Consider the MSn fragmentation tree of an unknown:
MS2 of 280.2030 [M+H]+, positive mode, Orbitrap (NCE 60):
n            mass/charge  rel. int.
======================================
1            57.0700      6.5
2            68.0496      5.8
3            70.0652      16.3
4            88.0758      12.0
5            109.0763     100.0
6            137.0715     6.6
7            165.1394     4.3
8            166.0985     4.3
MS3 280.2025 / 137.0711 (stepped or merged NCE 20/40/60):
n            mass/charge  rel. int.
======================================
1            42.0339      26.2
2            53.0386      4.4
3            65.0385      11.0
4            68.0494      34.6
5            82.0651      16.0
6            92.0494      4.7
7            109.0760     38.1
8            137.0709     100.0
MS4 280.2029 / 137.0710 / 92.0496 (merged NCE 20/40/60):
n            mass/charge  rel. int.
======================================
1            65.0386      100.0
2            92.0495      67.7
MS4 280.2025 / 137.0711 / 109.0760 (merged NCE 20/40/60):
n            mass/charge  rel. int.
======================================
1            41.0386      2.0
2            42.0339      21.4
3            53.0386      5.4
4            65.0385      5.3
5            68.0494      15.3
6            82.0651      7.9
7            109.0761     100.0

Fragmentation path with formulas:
C15H26N3O2+, minus C8H17NO gives C7H9N2O+, minus CH3NO gives C6H6N+
C15H26N3O2+, minus C8H17NO gives C7H9N2O+, minus CO gives C6H9N2+
FORMULA	C15H25N3O2
SMILES	Cc1nn(CC(C)C)c(C)c1CC(=O)N1CC(C)(O)C1
